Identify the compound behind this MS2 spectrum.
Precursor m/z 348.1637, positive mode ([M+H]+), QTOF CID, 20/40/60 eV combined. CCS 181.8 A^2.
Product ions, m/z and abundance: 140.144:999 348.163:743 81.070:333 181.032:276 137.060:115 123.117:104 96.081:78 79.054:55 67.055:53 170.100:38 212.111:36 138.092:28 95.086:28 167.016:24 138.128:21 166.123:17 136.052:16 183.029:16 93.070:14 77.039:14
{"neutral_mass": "347.1555", "formula": "C19H25NO3S", "rdbe": "8", "groups": "amide, thioether, benzene ring, piperidine", "smiles": "O=C(CSc1ccc2c(c1)OCCO2)N1CCCC2CCCCC21"}
